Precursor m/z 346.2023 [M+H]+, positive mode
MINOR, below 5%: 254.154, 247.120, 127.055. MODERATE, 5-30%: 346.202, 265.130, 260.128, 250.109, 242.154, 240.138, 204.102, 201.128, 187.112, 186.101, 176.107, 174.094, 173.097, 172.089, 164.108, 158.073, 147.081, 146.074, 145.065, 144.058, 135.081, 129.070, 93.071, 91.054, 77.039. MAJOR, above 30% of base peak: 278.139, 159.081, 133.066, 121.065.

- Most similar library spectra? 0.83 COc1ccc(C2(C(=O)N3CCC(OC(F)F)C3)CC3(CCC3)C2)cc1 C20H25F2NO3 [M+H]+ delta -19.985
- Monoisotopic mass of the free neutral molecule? 345.1940
- Formulas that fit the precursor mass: C17H28FNO5 (-0.4 ppm), C12H29ClFN5O3 (+2.1 ppm), C20H27NO4 (+2.9 ppm), C21H28FNS (+6.9 ppm); 27 CHNOPSFCl formulas within 10 ppm
- Determine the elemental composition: C20H27NO4
- Peak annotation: 278.139 C15H20NO4+, 201.128 C14H17O+, 159.081 C11H11O+, 133.066 C9H9O+, 121.065 C8H9O+
- Functional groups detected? amide; alcohol; methoxy; benzene ring
- Candidate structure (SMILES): C1CCC12CC(C(=O)N(C)C1COCC1O)(c1ccc(OC)cc1)C2
- Which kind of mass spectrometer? Bruker timsTOF Pro 2
- CE: 40 eV
- CCS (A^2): 183.9
